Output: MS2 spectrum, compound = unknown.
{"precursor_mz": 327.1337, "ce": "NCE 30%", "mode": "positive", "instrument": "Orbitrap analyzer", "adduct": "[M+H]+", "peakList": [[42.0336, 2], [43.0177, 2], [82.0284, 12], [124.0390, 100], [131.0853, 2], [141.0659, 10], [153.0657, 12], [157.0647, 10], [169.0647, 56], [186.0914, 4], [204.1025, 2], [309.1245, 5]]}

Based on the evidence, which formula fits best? C18H18N2O4. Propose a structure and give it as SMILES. Cc1noc(C)c1C(=O)N1CCC2(CC1)OC(=O)c1ccccc12.
